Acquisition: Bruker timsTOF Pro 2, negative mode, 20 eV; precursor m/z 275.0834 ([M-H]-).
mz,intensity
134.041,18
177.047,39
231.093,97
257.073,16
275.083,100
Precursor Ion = C14H12FN2O3-
Fragments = 231.093 C13H12FN2O-; 177.047 C9H6FN2O-; 134.041 C8H5FN-
Formula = C14H13FN2O3
Groups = carboxylic acid, amide, benzene ring, indole, pyrrolidine, aryl fluoride
Smiles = O=C(O)C1CCN(C(=O)c2cc3cc(F)ccc3[nH]2)C1
